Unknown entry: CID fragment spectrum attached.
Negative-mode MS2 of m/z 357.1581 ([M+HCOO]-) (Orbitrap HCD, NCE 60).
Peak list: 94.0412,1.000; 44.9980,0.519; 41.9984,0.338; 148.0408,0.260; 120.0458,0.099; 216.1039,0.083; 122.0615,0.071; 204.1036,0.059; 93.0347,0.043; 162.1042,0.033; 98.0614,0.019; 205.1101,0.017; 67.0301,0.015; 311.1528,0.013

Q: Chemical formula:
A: C17H20N4O2
Q: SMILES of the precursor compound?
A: n1ccncc1N1CCC(C(=O)NCc2cccc(O)c2)CC1
